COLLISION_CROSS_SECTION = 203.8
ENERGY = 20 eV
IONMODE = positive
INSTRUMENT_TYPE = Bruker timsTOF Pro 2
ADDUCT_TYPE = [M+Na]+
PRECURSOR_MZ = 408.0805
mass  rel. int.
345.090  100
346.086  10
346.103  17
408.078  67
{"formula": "C19H19N3O2S2", "groups": "amide; benzene ring", "smiles": "Cc1ccc(-c2nnc(NC(=O)c3cccc(CS(C)=O)c3)s2)c(C)c1"}
